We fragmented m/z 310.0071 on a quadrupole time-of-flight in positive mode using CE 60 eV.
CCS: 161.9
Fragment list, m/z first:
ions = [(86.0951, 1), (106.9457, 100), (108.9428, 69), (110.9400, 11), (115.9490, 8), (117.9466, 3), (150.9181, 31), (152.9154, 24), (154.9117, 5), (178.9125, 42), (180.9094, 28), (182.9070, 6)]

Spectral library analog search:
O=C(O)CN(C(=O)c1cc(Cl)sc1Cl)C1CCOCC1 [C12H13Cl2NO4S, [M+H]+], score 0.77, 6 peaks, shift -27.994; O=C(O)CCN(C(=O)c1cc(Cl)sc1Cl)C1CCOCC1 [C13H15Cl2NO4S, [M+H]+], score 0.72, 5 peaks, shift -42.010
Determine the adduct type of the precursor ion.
[M+H]+
What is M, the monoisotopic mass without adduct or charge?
308.9993
Which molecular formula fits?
C11H13Cl2NO3S
Which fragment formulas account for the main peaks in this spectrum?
178.9125 C5HCl2OS+, 150.9181 C4HCl2S+, 115.9490 C4HClS+
Name:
2-[(2,5-dichlorothiophen-3-yl)formamido]-2-methylpentanoic acid
Identify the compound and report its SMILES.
CCCC(C)(NC(=O)c1cc(Cl)sc1Cl)C(=O)O
